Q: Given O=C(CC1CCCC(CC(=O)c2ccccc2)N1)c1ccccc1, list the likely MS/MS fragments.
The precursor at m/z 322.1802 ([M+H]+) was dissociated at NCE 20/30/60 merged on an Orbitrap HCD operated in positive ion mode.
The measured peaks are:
80.049=2 82.065=100 181.065=3 202.123=88 322.180=12
